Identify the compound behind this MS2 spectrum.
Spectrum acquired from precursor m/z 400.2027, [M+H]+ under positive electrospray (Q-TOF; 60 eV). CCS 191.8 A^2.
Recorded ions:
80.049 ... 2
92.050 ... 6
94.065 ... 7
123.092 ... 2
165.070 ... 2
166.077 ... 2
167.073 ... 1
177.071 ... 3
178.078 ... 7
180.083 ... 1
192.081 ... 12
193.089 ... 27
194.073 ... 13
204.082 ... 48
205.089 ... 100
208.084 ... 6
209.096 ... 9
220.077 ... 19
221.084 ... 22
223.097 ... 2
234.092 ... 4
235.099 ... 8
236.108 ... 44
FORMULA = C25H25N3O2
SMILES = COc1ccc(-c2[nH]c3ccccc3c2CCC(=O)N(C)Cc2cccnc2)cc1
